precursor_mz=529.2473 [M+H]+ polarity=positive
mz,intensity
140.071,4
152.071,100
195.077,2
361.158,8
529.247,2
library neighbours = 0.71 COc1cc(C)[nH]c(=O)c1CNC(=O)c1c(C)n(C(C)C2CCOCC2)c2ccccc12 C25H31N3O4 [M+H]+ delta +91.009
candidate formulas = C19H40N6O7S2 (+0.1 ppm), C27H36N4O5S (-1.2 ppm), C29H37ClN2O5 (+1.7 ppm); 167 CHNOPSFCl formulas within 5 ppm
formula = C27H36N4O5S
precursor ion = C27H37N4O5S+
fragments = 361.158 C19H25N2O3S+, 152.071 C8H10NO2+, 140.071 C7H10NO2+
smiles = C1CC(C(C)n2c(C)c(C(=O)NCc3c(OC)cc(C)[nH]c3=O)c3ccccc32)CCN1S(=O)(=O)CC
instrument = Orbitrap ID-X
collision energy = NCE 20
